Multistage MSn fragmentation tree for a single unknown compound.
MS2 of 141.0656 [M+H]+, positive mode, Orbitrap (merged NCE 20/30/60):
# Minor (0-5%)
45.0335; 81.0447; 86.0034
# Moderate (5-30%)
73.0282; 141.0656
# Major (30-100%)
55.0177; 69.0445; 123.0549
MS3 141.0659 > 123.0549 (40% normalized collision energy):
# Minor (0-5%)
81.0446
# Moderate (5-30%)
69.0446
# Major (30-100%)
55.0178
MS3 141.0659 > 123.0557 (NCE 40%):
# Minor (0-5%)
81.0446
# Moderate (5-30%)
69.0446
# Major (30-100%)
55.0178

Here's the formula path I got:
C6H9N2O2+ -(H2O)-> C6H7N2O+
C6H9N2O2+ -(H2O)-> C6H7N2O+
1. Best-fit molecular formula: C6H8N2O2
2. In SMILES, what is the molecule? c1ccn(CCC(=O)O)n1
